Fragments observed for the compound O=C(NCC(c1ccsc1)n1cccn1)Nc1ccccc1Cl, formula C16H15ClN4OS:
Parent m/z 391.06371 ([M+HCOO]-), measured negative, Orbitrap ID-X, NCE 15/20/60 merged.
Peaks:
41.99801 -- 0.14 "CNO-"; 44.99766 -- 0.09; 67.02956 -- 0.06 "C3H3N2-"; 90.03427 -- 0.08 "C6H4N-"; 126.01086 -- 1.00; 169.01652 -- 0.08; 218.03841 -- 0.04; 277.01975 -- 0.04; 345.05714 -- 0.60 "C16H14ClN4OS-"
